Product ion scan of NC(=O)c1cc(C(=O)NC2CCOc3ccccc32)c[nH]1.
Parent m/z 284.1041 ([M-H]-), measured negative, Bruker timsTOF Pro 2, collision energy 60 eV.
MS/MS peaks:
m/z (Th)	Abund	Annotation
90.036	5	C6H4N-
91.030	8	C5H3N2-
93.035	92	C6H5O-
108.032	2	C5H4N2O-
118.030	100	C7H4NO-
120.046	35	C7H6NO-
Collision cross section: 172.9
